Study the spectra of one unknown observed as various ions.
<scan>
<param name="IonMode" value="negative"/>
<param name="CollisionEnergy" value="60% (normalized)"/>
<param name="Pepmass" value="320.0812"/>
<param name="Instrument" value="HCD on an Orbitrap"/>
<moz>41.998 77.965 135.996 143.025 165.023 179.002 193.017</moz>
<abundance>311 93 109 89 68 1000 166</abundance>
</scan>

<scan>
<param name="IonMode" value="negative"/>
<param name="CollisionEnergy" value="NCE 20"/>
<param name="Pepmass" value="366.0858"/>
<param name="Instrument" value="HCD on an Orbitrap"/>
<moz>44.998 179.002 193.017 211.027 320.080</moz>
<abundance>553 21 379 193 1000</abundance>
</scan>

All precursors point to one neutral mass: 321.0885 from 320.0812 as [M-H]-, 321.0876 from 366.0858 as [M+HCOO]-.
{"formula": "C15H16ClN3O3", "fragments": "from the [M-H]- precursor, 193.017 C9H6ClN2O-, 179.002 C8H4ClN2O-, 165.023 C8H6ClN2-, 143.025 C8H3N2O-, 41.998 CNO-", "smiles": "O=C(Cn1cnc2cc(Cl)ccc2c1=O)NCC1CCCO1"}
